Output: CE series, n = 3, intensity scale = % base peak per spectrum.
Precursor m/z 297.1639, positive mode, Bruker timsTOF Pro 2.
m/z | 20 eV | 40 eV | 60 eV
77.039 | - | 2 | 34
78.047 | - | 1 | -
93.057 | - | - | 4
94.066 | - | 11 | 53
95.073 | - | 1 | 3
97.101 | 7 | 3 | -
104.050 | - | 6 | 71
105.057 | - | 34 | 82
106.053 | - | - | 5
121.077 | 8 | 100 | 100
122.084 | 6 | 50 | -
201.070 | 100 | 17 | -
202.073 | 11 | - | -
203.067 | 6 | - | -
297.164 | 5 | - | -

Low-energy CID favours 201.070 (C8H13N2O2S+), whereas high-energy CID favours 121.077 (C7H9N2+).
Note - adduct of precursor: [M+H]+. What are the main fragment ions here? 201.070 C8H13N2O2S+, 122.084 C7H10N2+, 121.077 C7H9N2+, 105.057 C7H7N+, 104.050 C7H6N+, 77.039 C6H5+. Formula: C15H24N2O2S. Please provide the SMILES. C1(Nc2ccc(C)c(NS(C)(=O)=O)c2)CCCCCC1. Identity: N-[5-(cycloheptylamino)-2-methylphenyl]methanesulfonamide.
